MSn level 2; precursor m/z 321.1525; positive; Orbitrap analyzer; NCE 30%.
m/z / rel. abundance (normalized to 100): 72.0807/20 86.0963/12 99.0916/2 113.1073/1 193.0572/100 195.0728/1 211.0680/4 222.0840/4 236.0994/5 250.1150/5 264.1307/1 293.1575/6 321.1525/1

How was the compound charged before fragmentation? [M+H]+
How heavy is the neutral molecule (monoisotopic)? 320.1449
Q: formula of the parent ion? C16H19F2N4O+
What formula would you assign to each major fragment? 293.1575 C15H19F2N4+; 250.1150 C13H14F2N3+; 193.0572 C10H7F2N2+; 86.0963 C5H12N+; 72.0807 C4H10N+
Fragment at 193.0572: C10H7F2N2+
Neutral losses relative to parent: CO (carbon monoxide) to 293.1575
Deduce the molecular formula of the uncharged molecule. C16H18F2N4O
RDB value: 9
Which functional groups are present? lactam; tertiary amine; benzene ring; piperazine; pyrazole; aryl fluoride
Deduced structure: CC1CN(Cc2ccn(-c3c(F)cccc3F)n2)CC(=O)N1C
